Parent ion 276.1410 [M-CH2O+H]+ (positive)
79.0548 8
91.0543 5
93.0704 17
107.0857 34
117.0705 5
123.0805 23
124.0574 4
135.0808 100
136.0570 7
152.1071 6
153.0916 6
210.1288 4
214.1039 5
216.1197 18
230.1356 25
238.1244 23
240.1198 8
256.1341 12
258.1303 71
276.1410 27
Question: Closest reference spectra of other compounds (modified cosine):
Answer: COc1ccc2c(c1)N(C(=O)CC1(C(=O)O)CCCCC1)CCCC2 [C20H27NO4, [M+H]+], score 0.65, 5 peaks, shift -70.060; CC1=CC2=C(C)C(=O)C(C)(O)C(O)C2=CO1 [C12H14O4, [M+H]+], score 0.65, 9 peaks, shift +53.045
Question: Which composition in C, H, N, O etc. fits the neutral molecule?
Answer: C14H21F2NO4
Question: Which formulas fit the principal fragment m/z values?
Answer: 258.1303 C13H18F2NO2+; 135.0808 C9H11O+; 107.0857 C8H11+
Question: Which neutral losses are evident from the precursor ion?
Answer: H2O (water) to 258.1303
Question: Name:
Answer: (2R,5S)-5-[1-(2,2-difluorobutanoyl)piperidin-4-yl]oxolane-2-carboxylic acid
Question: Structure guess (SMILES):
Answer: C1CC(C2CCC(C(=O)O)O2)CCN1C(=O)C(F)(F)CC
Question: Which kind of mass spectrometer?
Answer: Bruker timsTOF Pro 2
Question: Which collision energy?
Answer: 20 eV
Question: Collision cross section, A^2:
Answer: 154.3
